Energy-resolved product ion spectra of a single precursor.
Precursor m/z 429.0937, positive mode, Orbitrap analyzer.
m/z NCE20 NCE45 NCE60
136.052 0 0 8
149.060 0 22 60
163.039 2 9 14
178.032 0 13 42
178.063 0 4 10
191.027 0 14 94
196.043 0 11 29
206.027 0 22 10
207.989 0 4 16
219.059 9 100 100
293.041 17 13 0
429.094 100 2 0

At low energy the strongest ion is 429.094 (C21H21N2O4S2+), but at high energy 219.059 (C11H11N2OS+) outgrows it.
1. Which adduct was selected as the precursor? [M+H]+
2. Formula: C21H20N2O4S2
3. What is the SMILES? CCn1c(SCC(=O)c2ccc3c(c2)OCCO3)nc2sc3c(c2c1=O)CCC3
